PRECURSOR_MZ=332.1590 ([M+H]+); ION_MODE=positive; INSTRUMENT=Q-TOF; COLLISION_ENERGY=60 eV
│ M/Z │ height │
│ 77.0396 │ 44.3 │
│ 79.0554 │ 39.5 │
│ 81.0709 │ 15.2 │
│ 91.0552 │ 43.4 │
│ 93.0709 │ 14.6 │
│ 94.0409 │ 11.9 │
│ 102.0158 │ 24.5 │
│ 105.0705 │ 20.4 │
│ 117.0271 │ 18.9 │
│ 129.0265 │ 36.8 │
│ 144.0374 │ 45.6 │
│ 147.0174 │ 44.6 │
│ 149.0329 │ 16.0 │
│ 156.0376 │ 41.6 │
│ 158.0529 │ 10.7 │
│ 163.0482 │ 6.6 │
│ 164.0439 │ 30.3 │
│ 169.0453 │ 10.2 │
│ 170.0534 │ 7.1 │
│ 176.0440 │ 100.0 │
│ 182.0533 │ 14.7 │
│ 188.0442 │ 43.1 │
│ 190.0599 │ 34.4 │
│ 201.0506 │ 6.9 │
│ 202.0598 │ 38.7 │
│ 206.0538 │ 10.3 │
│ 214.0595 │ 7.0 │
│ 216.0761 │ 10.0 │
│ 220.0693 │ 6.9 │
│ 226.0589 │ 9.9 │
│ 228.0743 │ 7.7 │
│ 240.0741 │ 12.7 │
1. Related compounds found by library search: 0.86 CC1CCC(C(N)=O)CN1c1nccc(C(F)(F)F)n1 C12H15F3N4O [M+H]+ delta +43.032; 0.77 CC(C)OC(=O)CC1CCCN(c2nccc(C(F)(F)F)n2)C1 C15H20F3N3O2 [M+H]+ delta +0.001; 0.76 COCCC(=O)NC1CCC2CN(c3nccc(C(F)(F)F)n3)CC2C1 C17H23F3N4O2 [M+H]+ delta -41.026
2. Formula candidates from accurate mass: C15H20F3N3O2 (+2.9 ppm), C10H21ClF3N7 (+5.5 ppm), C10H21N9O2S (-6.5 ppm), C10H18F5N7 (-8.0 ppm); 43 CHNOPSFCl formulas within 10 ppm
3. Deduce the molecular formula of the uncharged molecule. C15H20F3N3O2
4. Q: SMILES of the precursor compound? OCC1CCC2(CCOCC2)CN1c1nccc(C(F)(F)F)n1
